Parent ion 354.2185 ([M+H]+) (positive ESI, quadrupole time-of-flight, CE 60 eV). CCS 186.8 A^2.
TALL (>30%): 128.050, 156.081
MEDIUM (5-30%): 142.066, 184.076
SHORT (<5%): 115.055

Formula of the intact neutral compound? C21H27N3O2. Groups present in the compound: amide, benzene ring, pyridine, piperidine. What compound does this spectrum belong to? (3R)-N-(propan-2-yl)-1-[3-(quinolin-2-yl)propanoyl]piperidine-3-carboxamide. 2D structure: c1ccc2nc(CCC(=O)N3CCCC(C(=O)NC(C)C)C3)ccc2c1.
